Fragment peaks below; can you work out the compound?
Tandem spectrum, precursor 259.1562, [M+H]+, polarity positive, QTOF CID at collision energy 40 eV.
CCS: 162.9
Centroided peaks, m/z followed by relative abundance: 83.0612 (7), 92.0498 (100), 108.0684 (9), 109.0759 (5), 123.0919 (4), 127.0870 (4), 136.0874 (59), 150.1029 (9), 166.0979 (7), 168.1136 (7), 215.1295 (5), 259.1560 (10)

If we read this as [M+H]+, the neutral should be 259.1562 - 1.0073 = 258.1489 Da.
The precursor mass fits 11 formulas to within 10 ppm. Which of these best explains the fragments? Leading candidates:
C11H19FN4O2 -1.1 ppm, 94%
C14H18N4O +3.3 ppm, 97%
C7H15FN10 +9.3 ppm, 88%
C11H22N4OS -9.7 ppm, 94%
Rather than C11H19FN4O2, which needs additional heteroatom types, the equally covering C14H18N4O is selected (+3.3 ppm, RDBE 8).
Subformula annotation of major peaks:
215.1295 C12H15N4+, loss of C2H4O
168.1136 C8H14N3O+, loss of C6H5N
166.0979 C8H12N3O+, loss of C6H7N
150.1029 C8H12N3+, loss of C6H7NO
136.0874 C7H10N3+, loss of C7H9NO
123.0919 C7H11N2+, loss of C7H8N2O
109.0759 C6H9N2+, loss of C8H10N2O
108.0684 C6H8N2+, loss of C8H11N2O
92.0498 C6H6N+, loss of C8H13N3O
Spectrum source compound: Cc1cc(N(CCO)Cc2cccnc2)nc(C)n1, C14H18N4O.
